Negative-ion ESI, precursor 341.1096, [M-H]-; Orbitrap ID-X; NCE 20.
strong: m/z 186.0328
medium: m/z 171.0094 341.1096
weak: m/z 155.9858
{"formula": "C16H23ClN2O2S", "smiles": "COc1cc(NC(=S)NC2CCCCCC2)c(OC)cc1Cl"}
